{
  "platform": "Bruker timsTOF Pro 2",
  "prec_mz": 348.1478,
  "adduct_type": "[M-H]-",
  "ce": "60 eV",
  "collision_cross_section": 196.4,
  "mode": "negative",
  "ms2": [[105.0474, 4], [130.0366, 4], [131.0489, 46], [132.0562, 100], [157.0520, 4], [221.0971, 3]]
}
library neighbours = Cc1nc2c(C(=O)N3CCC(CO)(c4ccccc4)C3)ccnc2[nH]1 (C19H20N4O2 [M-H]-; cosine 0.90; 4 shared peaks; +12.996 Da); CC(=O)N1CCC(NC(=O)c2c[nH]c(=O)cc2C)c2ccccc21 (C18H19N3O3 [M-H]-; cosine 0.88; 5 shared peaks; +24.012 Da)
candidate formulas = C13H25Cl2N7 (+0.7 ppm), C10H26Cl2FN7O (-2.6 ppm), C19H19N5O2 (+3.4 ppm), C11H20F5N5O2 (+3.9 ppm); 51 CHNOPSFCl formulas within 10 ppm
formula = C19H19N5O2
fragments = 157.0520 C8H5N4-, 132.0562 C7H6N3-, 131.0489 C9H7O-
smiles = Cc1nc2cc(C(=O)Nc3cc(C(=O)NC4CC4)ccc3C)cnc2[nH]1
